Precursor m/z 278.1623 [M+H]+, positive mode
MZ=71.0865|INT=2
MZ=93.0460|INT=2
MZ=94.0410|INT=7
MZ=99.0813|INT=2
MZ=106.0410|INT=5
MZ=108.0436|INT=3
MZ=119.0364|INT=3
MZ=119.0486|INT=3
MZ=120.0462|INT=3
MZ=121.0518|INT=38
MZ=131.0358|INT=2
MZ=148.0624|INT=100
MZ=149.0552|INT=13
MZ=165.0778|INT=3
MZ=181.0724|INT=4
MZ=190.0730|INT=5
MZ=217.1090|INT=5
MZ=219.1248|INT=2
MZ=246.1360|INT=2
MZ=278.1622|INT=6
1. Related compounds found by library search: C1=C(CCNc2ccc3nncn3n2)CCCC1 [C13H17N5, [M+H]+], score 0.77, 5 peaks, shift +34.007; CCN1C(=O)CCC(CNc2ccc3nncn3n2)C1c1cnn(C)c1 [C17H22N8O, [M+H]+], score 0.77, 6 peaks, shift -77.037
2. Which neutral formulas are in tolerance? C11H24N3O3P (-1.8 ppm), C13H19N5O2 (+4.1 ppm), C8H19F4N5O (+8.8 ppm), C8H17F2N9 (-8.9 ppm); 11 CHNOPSFCl formulas within 10 ppm
3. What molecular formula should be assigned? C13H19N5O2
4. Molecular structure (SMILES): CCC(C)Cc1nc(-c2cnc(COC)nc2N)no1
5. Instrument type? Bruker timsTOF Pro 2
6. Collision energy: 40 eV
